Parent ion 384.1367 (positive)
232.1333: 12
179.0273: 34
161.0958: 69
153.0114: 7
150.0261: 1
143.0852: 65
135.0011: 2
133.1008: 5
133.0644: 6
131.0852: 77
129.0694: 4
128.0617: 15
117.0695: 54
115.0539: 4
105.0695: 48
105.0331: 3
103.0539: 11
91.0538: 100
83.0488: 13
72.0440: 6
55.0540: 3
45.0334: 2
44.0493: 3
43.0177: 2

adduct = [M+H]+
formula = C20H21N3O3S
precursor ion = C20H22N3O3S+
fragments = 161.0958 C11H13O+; 131.0852 C10H11+; 91.0538 C7H7+
rdbe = 12
groups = amide; benzene ring; thiophene; pyrimidine
smiles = C1(C(=O)NCCn2cnc3ccsc3c2=O)(c2ccccc2)CCOCC1
instrument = Orbitrap ID-X
collision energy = NCE 60
